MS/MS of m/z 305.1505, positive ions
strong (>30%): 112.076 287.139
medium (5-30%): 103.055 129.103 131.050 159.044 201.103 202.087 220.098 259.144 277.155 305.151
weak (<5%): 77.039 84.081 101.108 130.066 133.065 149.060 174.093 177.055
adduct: [M+H]+
candidate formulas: C16H20N2O4 (+3.0 ppm), C14H25FN2S2 (-3.6 ppm), C16H21ClN4 (-7.4 ppm); 30 CHNOPSFCl formulas within 10 ppm
formula: C16H20N2O4
precursor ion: C16H21N2O4+
fragments: 287.139 C16H19N2O3+, 202.087 C12H12NO2+, 131.050 C9H7O+, 112.076 C6H10NO+, 103.055 C8H7+
neutral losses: H2O (water) to 287.139
diagnostic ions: 77.039 = phenyl
smiles: CC1(C)C(=O)NCCN1C(=O)CCc1ccccc1C(=O)O
name: 2-[3-(2,2-dimethyl-3-oxopiperazin-1-yl)-3-oxopropyl]benzoic acid
instrument: Bruker timsTOF Pro 2
collision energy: 20/40/60 eV combined
ccs: 169.3
